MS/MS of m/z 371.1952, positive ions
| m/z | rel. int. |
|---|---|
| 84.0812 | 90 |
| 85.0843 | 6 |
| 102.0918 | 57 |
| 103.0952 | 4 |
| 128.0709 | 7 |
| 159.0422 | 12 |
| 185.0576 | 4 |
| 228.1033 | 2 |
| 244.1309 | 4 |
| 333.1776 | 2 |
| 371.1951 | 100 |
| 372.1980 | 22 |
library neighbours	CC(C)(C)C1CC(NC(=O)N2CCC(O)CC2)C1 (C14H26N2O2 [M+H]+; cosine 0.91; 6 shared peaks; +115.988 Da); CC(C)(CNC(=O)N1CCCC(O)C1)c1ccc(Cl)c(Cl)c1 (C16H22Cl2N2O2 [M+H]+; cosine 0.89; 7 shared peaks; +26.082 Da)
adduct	[M+H]+
candidate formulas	C11H24F2N8O4 (-2.5 ppm), C19H25F3N2O2 (+3.0 ppm), C13H28ClFN6O3 (-4.4 ppm); 62 CHNOPSFCl formulas within 10 ppm
formula	C19H25F3N2O2
fragments	244.1309 C13H17F3N+; 159.0422 C8H6F3+; 128.0709 C6H10NO2+; 102.0918 C5H12NO+; 84.0812 C5H10N+
groups	alcohol; urea; benzene ring; piperidine; trifluoromethyl
name	3-hydroxy-N-({1-[3-(trifluoromethyl)phenyl]cyclopentyl}methyl)piperidine-1-carboxamide
smiles	O=C(NCC1(c2cccc(C(F)(F)F)c2)CCCC1)N1CCCC(O)C1
instrument	Bruker timsTOF Pro 2
collision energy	20/40/60 eV combined
ccs	179.9
